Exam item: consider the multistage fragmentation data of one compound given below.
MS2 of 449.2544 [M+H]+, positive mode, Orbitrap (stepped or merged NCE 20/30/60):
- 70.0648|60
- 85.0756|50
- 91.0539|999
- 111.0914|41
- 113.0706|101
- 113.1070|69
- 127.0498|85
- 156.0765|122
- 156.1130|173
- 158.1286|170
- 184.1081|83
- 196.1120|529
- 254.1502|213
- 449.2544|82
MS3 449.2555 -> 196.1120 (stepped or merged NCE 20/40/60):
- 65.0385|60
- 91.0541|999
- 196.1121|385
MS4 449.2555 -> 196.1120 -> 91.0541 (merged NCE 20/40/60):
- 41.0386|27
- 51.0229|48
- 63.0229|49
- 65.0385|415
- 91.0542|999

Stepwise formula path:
C26H33N4O3+ -(C12H19N3O3)-> C14H14N+ -(C7H7N)-> C7H7+
Formula: C26H32N4O3
Smiles: c1cccc(C2C(C(=O)N3CCCN(CC(N)=O)CC3)CCC(=O)N2Cc2ccccc2)c1
